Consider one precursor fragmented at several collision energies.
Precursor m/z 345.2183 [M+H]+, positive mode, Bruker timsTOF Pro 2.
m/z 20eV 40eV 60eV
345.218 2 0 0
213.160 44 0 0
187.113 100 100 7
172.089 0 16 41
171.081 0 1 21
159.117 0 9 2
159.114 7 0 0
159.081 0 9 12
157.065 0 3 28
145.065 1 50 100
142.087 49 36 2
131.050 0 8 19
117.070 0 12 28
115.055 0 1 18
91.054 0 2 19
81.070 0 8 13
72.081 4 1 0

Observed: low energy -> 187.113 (C13H15O+) base peak; high energy -> 145.065 (C10H9O+) base peak.
Q: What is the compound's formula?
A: C20H28N2O3
Q: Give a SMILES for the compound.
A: Cc1c(C(NC(=O)N2CC(C)C(CO)C2)C(C)C)oc2ccccc12
